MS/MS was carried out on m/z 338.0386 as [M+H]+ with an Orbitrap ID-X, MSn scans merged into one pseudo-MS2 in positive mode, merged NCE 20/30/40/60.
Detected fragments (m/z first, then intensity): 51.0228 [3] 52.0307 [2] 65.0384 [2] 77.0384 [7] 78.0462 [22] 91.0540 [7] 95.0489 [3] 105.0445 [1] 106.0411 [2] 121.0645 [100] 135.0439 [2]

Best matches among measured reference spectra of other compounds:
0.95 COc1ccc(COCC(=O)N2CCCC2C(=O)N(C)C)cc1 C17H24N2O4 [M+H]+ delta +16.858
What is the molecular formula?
C15H16BrNO3
Propose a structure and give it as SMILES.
c1(COc2cc(OCC)c(Br)cn2)ccc(OC)cc1
Common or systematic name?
5-bromo-4-ethoxy-2-((4-methoxybenzyl)oxy)pyridine
